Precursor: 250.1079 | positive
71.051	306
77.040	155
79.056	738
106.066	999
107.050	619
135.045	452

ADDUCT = [M+H]+
NEUTRAL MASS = 249.1001
FORMULA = C13H15NO4
FRAGMENTS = 135.045 C8H7O2+, 107.050 C7H7O+, 106.066 C7H8N+, 79.056 C6H7+, 77.040 C6H5+, 71.051 C4H7O+
SMILES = O=C(NC(C(=O)O)c1ccccc1)C1CCCO1
NAME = (2S)-2-[(oxolan-2-yl)formamido]-2-phenylacetic acid
INSTRUMENT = Bruker timsTOF Pro 2
COLLISION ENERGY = 40 eV
CCS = 153.9
